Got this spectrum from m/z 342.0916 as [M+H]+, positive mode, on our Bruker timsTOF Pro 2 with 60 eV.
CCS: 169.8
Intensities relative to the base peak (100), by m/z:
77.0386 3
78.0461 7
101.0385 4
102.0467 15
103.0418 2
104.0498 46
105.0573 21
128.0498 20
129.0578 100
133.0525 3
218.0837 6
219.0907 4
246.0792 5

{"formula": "C17H15N3O3S", "smiles": "CN(c1ccccc1C(N)=O)S(=O)(=O)c1cccc2ncccc12"}
